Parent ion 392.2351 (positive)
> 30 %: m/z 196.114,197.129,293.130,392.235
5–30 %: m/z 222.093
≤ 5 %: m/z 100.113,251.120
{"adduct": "[M+H]+", "neutral_mass": "391.2271", "candidate_formulas": "C18H31F2N3O4 (-1.1 ppm), C21H30FN3O3 (+1.8 ppm), C20H35ClFNO3 (-2.9 ppm), C18H34ClF4NO (+3.4 ppm), C17H34FN5S2 (+9.9 ppm); 44 CHNOPSFCl formulas within 10 ppm", "formula": "C21H30FN3O3", "groups": "amide, urea, benzene ring, piperidine, pyrrolidine, aryl fluoride", "smiles": "CC1CCCCN1C(=O)CCNC(=O)N1CCCC1COc1ccc(F)cc1", "name": "2-[(4-fluorophenoxy)methyl]-N-[3-(2-methylpiperidin-1-yl)-3-oxopropyl]pyrrolidine-1-carboxamide", "instrument": "Bruker timsTOF Pro 2", "collision_energy": "20 eV", "ccs": "196.1"}
